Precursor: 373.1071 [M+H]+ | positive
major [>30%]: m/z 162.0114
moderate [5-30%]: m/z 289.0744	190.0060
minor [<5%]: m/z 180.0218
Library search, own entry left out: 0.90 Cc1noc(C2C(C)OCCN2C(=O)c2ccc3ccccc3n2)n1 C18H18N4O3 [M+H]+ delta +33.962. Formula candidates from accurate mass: C15H18ClFN4O4 (-0.6 ppm), C18H17ClN4O3 (+2.4 ppm), C18H17ClF4N2 (-4.9 ppm), C18H22F2O2S2 (-8.3 ppm), C18H22ClFO3S (+9.7 ppm); 143 CHNOPSFCl formulas within 10 ppm. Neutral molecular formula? C18H17ClN4O3. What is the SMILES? COC1CC(c2nnc(C)o2)N(C(=O)c2ccc3ccc(Cl)cc3n2)C1. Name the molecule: 7-chloro-2-[(2R,4S)-4-methoxy-2-(5-methyl-1,3,4-oxadiazol-2-yl)pyrrolidine-1-carbonyl]quinoline. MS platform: Bruker timsTOF Pro 2. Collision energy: 40 eV. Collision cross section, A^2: 183.6.
